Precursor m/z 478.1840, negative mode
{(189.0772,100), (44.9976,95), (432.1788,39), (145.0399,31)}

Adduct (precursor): [M+HCOO]-. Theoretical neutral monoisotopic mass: 433.1862. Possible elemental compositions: C20H25F2N7S (-0.5 ppm), C22H23N7O3 (-1.0 ppm), C19H24FN7O4 (-3.7 ppm), C17H33ClFNO8 (-4.8 ppm); 72 CHNOPSFCl formulas within 5 ppm. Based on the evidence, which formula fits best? C22H23N7O3. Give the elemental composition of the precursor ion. C23H24N7O5-. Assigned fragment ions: 432.1788 C22H22N7O3-. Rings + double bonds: 15. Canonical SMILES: Cc1cc(C)n(-c2ccc(=O)n(CCNC(=O)CCn3cnc4ccccc4c3=O)n2)n1. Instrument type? Orbitrap ID-X. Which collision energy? NCE 20.
